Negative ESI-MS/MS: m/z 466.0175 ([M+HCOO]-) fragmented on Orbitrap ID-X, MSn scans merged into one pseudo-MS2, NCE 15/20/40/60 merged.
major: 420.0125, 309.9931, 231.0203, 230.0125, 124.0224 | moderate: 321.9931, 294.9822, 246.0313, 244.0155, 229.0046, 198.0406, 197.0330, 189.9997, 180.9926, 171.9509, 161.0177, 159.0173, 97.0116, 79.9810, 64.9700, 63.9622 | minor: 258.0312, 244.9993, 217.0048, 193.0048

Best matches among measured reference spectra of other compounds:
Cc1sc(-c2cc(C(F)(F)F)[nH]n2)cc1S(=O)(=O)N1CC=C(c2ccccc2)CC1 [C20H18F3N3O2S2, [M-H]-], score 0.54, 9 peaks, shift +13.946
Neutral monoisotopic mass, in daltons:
421.0200
Identify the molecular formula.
C15H14F3N3O2S3
Deduced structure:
Cc1sc(-c2cc(C(F)(F)F)[nH]n2)cc1S(=O)(=O)NCCc1cccs1
Exam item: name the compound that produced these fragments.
2-METHYL-N-[2-(THIOPHEN-2-YL)ETHYL]-5-[5-(TRIFLUOROMETHYL)-1H-PYRAZOL-3-YL]THIOPHENE-3-SULFONAMIDE
